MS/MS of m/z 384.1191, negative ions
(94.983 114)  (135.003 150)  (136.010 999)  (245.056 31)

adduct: [M-H]-
neutral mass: 385.1260
candidate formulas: C28H16FN (-0.8 ppm), C20H20FN3O2S (+0.9 ppm), C19H22ClF2NO3 (+1.9 ppm); 122 CHNOPSFCl formulas within 10 ppm
formula: C20H20FN3O2S
precursor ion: C20H19FN3O2S-
smiles: Cc1nn(Cc2ccc(F)cc2)c2sc(C(=O)NC3CC34CC(O)C4)cc12
instrument: Bruker timsTOF Pro 2
collision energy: 60 eV
ccs: 201.0
